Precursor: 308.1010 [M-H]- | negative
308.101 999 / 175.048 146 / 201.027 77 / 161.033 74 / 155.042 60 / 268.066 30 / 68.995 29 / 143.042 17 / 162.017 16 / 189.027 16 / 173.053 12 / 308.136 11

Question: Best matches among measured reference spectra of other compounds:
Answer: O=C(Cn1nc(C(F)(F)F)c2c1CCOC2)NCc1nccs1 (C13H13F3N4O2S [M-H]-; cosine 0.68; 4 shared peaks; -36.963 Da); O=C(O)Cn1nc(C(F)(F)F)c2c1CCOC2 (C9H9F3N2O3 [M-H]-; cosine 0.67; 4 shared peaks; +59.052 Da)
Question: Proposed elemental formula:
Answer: C15H14F3N3O
Question: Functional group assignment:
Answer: amide, benzene ring, pyridine, trifluoromethyl
Question: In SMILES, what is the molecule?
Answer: O=C(CNc1ccc(C(F)(F)F)cn1)NCc1ccccc1
Question: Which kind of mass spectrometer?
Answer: Orbitrap ID-X
Question: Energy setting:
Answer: NCE 20
